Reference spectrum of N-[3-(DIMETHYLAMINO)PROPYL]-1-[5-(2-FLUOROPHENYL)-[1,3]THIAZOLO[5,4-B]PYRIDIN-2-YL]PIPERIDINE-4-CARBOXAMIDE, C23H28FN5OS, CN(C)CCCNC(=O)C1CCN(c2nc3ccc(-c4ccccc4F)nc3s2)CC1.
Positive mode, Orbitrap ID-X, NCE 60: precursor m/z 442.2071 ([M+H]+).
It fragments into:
312.0968 <100> (C17H15FN3S+);
258.0497 <95> (C13H9FN3S+);
340.0912 <73> (C18H15FN3OS+);
339.1072 <66> (C18H16FN4S+);
108.0808 <26> (C7H10N+);
152.1070 <24> (C9H14NO+);
58.0651 <15> (C3H8N+);
284.0656 <12> (C15H11FN3S+)
